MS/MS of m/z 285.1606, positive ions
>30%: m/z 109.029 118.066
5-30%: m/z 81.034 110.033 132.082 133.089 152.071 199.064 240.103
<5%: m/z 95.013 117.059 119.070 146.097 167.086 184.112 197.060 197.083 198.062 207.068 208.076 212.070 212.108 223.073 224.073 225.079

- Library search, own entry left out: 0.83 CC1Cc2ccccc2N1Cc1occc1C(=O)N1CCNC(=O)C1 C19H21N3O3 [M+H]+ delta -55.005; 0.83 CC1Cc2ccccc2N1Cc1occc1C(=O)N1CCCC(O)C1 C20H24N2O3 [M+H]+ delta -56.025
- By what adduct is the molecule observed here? [M+H]+
- what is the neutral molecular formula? C17H20N2O2
- For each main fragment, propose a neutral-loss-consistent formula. 240.103 C15H14NO2+; 199.064 C12H9NO2+; 152.071 C8H10NO2+; 133.089 C9H11N+; 132.082 C9H10N+; 118.066 C8H8N+; 109.029 C6H5O2+; 81.034 C5H5O+
- List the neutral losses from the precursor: C2H7N (dimethylamine or ethylamine) to 240.103
- Give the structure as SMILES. N(CC)C(=O)c1ccoc1CN1c2ccccc2CC1C
- Which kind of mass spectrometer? Bruker timsTOF Pro 2
- Collision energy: 40 eV
- CCS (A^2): 164.6
